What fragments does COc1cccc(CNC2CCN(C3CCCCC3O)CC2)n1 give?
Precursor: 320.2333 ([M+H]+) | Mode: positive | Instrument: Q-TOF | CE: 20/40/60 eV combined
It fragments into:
79.054/8 (C6H7+)
81.070/21 (C6H9+)
84.081/27 (C5H10N+)
110.097/2 (C7H12N+)
122.060/7 (C7H8NO+)
128.107/4 (C7H14NO+)
139.087/3 (C7H11N2O+)
164.144/3 (C11H18N+)
182.154/90 (C11H20NO+)
191.118/3 (C11H15N2O+)
320.234/100 (C18H30N3O2+)
